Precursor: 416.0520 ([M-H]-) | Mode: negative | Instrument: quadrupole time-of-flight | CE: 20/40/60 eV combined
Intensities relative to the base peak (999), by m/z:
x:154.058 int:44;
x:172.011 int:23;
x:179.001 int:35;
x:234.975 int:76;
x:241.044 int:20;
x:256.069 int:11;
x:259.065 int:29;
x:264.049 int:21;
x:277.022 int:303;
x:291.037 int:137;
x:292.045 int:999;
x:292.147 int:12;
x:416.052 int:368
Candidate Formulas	C16H17ClF5NO2S (+1.0 ppm), C16H20ClN3O4S2 (+2.2 ppm), C19H8FN7O4 (-7.0 ppm); 250 CHNOPSFCl formulas within 10 ppm
Formula	C16H20ClN3O4S2
Groups	amide, sulfonamide, benzene ring, thiazole, aryl chloride
Smiles	CON(C)S(=O)(=O)c1cc(C(=O)Nc2nc(C(C)(C)C)cs2)ccc1Cl
